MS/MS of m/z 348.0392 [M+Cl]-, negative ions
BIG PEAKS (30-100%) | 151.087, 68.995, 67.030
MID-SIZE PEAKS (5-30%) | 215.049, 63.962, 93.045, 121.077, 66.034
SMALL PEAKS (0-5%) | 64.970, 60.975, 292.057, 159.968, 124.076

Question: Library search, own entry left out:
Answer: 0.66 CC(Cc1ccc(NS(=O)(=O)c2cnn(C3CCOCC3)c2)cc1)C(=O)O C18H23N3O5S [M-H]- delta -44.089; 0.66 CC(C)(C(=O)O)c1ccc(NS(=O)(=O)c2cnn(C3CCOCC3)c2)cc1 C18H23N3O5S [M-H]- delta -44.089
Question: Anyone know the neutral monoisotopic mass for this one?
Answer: 313.0708
Question: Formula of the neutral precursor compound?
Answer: C10H14F3N3O3S
Question: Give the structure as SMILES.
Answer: O=S(=O)(NCC(F)(F)F)c1cnn(C2CCOCC2)c1
Question: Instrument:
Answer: Orbitrap ID-X
Question: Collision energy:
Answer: NCE 60%
